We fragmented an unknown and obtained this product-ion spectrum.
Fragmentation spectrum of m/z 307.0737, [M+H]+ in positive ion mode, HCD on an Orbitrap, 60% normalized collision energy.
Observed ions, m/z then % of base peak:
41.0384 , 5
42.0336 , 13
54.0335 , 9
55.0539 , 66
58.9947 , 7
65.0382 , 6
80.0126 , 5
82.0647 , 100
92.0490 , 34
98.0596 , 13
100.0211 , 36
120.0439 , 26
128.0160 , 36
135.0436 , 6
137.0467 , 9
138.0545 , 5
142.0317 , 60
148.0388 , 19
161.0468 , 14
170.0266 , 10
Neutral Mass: 306.0674
Precursor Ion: C14H15N2O4S+
Fragments: 142.0317 C6H8NOS+, 128.0160 C5H6NOS+, 120.0439 C7H6NO+, 100.0211 C4H6NS+, 92.0490 C6H6N+
Formula: C14H14N2O4S
Rdbe: 9
Groups: amide, thioether, benzene ring
Smiles: Cc1nc(SCC(=O)Nc2ccc3c(c2)OCO3)oc1C
Name: N-(1,3-benzodioxol-5-yl)-2-[(4,5-dimethyl-1,3-oxazol-2-yl)sulfanyl]acetamide
